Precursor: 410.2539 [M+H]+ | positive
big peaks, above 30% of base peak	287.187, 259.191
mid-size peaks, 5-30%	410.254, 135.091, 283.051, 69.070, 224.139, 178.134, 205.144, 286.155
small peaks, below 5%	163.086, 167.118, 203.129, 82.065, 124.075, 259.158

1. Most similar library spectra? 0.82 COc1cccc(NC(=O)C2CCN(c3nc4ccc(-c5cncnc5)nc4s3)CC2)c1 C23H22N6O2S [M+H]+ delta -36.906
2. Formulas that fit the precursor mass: C15H35N7O4S (-1.2 ppm), C20H35ClF3N3 (-1.3 ppm), C15H32F5N5O2 (-2.4 ppm), C17H36ClN5O4 (+2.5 ppm), C23H31N5O2 (-2.8 ppm); 19 CHNOPSFCl formulas within 5 ppm
3. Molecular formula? C23H31N5O2
4. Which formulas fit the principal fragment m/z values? 287.187 C16H23N4O+, 259.191 C15H23N4+, 69.070 C5H9+
5. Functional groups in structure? amide; methoxy; benzene ring; piperidine; pyrimidine
6. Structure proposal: C1CC(C(=O)Nc2ccccc2OC)CCN1c1cnc(N2CCCCCC2)nc1
7. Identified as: 1-[2-(AZEPAN-1-YL)PYRIMIDIN-5-YL]-N-(2-METHOXYPHENYL)PIPERIDINE-4-CARBOXAMIDE
8. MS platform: Orbitrap ID-X
9. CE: NCE 45%
